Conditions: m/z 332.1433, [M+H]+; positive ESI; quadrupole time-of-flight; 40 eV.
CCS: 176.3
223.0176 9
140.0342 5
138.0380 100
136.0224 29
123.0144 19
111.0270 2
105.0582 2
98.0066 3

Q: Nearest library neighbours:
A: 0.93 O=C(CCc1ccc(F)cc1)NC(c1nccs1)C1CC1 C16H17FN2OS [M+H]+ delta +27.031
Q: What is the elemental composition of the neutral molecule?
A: C17H21N3O2S
Q: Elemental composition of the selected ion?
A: C17H22N3O2S+
Q: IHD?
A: 9
Q: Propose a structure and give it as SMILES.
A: Cc1cccc(OCCNC(=O)NC(c2nccs2)C2CC2)c1
